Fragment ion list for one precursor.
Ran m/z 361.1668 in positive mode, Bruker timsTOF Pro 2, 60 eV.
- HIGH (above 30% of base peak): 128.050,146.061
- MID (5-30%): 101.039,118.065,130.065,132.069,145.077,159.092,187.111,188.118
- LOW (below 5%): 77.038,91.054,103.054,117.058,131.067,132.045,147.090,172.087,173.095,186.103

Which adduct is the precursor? [M+H]+
So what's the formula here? C21H20N4O2
What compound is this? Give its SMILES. c1cccc2c1C(C(=O)Nc1cccc(-n3nc(C)cc3C)c1)CC(=O)N2
